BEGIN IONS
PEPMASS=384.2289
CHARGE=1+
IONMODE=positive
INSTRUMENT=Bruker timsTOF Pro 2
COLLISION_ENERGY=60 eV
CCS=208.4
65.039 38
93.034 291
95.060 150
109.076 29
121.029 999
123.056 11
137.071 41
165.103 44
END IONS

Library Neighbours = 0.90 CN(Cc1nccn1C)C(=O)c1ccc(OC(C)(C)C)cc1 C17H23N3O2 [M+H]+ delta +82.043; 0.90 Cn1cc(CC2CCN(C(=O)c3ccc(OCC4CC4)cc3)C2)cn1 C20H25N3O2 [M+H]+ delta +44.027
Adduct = [M+H]+
Formula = C22H29N3O3
Precursor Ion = C22H30N3O3+
Fragments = 165.103 C9H13N2O+; 137.071 C7H9N2O+; 121.029 C7H5O2+; 95.060 C5H7N2+; 93.034 C6H5O+; 65.039 C5H5+
Smiles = Cn1cc(C2OCCCC2NC(=O)c2ccc(OC3CCCCC3)cc2)cn1
Name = 4-(cyclohexyloxy)-N-[(2R,3S)-2-(1-methyl-1H-pyrazol-4-yl)oxan-3-yl]benzamide
